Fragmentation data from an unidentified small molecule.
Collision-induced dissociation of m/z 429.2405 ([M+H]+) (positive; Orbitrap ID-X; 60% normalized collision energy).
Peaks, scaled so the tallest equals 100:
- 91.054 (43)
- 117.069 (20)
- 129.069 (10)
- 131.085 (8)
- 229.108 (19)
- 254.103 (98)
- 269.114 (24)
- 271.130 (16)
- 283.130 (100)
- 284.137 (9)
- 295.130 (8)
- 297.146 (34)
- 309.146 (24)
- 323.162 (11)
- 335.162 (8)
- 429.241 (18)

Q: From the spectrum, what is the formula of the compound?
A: C25H28N6O
Q: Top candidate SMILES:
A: COc1ccc(Nc2nc(N3CCC(Cc4ccccc4)CC3)nc3c2cnn3C)cc1
Q: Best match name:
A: 6-(4-benzylpiperidin-1-yl)-N-(4-methoxyphenyl)-1-methyl-1H-pyrazolo[3,4-d]pyrimidin-4-amine
